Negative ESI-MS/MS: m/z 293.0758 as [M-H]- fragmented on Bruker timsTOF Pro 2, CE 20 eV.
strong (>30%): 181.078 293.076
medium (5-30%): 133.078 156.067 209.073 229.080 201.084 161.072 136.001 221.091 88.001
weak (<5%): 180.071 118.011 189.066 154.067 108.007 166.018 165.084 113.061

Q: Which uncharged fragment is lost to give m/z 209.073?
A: CH2F2O2
Q: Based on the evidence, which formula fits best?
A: C11H13F3N2O4
Q: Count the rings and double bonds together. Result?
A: 5
Q: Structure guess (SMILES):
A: CCCCC(NC(=O)c1ncoc1C(F)(F)F)C(=O)O
